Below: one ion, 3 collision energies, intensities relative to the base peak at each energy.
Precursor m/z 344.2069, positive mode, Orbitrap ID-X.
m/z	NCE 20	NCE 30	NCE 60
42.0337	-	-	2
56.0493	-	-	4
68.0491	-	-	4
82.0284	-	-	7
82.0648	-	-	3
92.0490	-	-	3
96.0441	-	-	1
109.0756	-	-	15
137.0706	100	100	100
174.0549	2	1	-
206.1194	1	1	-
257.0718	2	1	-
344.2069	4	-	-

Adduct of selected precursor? [M+H]+. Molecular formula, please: C18H25N5O2. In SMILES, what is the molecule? o1c(C(C)C)nnc1C12CCC1CCN2C(=O)c1cn(C)nc1CC.
